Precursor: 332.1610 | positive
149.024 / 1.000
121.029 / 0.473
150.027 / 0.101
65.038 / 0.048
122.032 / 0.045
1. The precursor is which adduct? [M+H]+
2. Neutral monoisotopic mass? 331.1532
3. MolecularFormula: C17H21N3O4
4. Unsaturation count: 9
5. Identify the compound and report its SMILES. O=C(NC1CCNC1)C1CCCN1C(=O)c1ccc2c(c1)OCO2
6. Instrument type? Bruker timsTOF Pro 2
7. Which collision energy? 60 eV
8. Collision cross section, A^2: 182.1
